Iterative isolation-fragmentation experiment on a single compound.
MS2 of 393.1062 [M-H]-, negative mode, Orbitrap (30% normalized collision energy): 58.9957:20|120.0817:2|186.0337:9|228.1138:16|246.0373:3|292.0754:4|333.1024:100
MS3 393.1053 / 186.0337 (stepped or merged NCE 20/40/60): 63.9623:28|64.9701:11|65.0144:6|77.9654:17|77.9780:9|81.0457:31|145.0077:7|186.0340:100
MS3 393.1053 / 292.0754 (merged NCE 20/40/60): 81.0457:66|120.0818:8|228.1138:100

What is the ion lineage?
C17H21N4O3S2-, minus C11H13NOS gives C6H8N3O2S-
C17H21N4O3S2-, minus C4H7NS gives C13H14N3O3S-
{"formula": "C17H22N4O3S2", "smiles": "N1(S(=O)(=O)c2nn(C)cc2C(=O)Nc2cc(C)cc(C)c2)CCSCC1", "name": "N-(3,5-DIMETHYLPHENYL)-1-METHYL-3-(THIOMORPHOLINE-4-SULFONYL)-1H-PYRAZOLE-4-CARBOXAMIDE"}
